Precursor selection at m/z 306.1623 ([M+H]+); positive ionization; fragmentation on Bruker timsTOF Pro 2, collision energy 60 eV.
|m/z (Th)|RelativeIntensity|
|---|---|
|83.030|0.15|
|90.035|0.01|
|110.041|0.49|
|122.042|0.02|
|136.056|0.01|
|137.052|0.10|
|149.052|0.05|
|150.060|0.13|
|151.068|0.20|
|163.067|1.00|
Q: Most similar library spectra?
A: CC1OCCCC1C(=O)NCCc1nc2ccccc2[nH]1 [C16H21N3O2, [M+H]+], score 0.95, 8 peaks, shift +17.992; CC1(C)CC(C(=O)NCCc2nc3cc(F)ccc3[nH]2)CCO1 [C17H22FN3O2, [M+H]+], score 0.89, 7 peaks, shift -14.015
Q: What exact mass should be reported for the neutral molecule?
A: 305.1540
Q: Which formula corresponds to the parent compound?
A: C16H20FN3O2
Q: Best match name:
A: N-[2-(5-fluoro-1H-1,3-benzodiazol-2-yl)ethyl]-2-methyloxane-3-carboxamide
Q: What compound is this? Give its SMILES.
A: CC1OCCCC1C(=O)NCCc1nc2cc(F)ccc2[nH]1
